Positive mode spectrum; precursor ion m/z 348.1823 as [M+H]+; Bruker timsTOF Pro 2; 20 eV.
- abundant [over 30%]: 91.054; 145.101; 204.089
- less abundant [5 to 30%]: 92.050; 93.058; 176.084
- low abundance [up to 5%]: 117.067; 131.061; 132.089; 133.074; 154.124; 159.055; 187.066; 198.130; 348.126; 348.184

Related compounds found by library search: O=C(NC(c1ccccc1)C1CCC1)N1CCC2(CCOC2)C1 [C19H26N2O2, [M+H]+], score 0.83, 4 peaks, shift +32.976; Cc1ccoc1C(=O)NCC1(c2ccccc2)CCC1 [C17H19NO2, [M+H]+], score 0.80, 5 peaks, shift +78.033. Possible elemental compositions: C20H21N5O (+1.2 ppm), C16H26FNO6 (+1.8 ppm), C17H22FN5O2 (-2.1 ppm), C9H23F2N7O5 (+6.2 ppm), C17H31ClNO2P (-8.8 ppm); 40 CHNOPSFCl formulas within 10 ppm. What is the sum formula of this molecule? C20H21N5O. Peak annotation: 204.089 C9H10N5O+; 145.101 C11H13+; 93.058 C6H7N+; 92.050 C6H6N+; 91.054 C7H7+. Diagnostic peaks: 91.054 = benzyl/tropylium. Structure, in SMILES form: O=C(NC(c1ccccc1)C1CCC1)c1cn(Cc2cccnc2)nn1. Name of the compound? N-[cyclobutyl(phenyl)methyl]-1-[(pyridin-3-yl)methyl]-1H-1,2,3-triazole-4-carboxamide.
